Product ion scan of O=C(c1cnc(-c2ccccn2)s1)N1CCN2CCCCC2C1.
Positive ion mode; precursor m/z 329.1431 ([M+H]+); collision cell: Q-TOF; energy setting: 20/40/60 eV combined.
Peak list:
329.145, 100; 161.018, 95; 189.013, 80; 286.102, 6; 78.035, 4; 134.007, 4; 139.124, 3; 232.055, 2
CCS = 183.7
